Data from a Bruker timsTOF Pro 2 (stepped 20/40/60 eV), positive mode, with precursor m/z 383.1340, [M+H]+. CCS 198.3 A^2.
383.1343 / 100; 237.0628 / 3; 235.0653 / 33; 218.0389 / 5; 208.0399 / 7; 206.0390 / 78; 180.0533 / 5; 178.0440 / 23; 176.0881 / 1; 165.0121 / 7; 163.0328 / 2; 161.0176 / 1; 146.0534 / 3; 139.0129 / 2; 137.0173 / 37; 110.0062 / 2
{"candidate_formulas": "C20H19FN4OS (+1.0 ppm), C18H21F2N2O3P (+2.5 ppm), C15H14F4N8 (-2.7 ppm), C16H25Cl2F5 (+3.6 ppm), C11H19FN6O8 (+4.9 ppm); 138 CHNOPSFCl formulas within 10 ppm", "formula": "C20H19FN4OS", "precursor_ion": "C20H20FN4OS+", "groups": "amide; benzene ring; thiophene; pyrimidine; aryl fluoride", "smiles": "Cc1nc(N)c2c(C)c(C(=O)N3CC=C(c4ccccc4F)CC3)sc2n1"}
